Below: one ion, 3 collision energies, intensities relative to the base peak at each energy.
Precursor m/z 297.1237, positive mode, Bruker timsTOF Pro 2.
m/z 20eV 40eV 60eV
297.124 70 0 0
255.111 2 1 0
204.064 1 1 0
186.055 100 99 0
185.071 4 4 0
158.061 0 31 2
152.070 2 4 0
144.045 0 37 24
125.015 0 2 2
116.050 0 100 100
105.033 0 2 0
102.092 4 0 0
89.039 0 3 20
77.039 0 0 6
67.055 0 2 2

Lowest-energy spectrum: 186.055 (C11H8NO2+) on top. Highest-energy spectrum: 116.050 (C8H6N+) on top.
adduct: [M+H-NH3]+
fragments: 186.055 C11H8NO2+, 158.061 C10H8NO+, 144.045 C9H6NO+, 116.050 C8H6N+
formula: C17H19N3O3
smiles: Cc1oc(-c2ccccc2)nc1C(=O)NC1CCC(C(N)=O)C1
name: rac-N-[(1R,3S)-3-carbamoylcyclopentyl]-5-methyl-2-phenyl-1,3-oxazole-4-carboxamide
